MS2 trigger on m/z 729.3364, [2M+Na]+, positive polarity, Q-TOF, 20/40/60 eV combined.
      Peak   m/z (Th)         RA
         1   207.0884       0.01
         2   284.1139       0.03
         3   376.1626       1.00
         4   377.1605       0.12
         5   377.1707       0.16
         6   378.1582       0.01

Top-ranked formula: C20H23N3O3.
